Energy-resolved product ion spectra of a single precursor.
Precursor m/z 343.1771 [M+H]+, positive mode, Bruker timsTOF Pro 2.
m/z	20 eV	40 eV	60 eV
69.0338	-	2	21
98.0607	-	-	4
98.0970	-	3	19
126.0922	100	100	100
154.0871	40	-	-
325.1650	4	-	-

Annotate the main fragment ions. 154.0871 C8H12NO2+; 126.0922 C7H12NO+; 98.0970 C6H12N+; 69.0338 C4H5O+. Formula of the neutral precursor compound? C18H22N4O3. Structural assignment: CCC(C(=O)NCc1noc(-c2ccccc2C)n1)N1CCCC1=O.
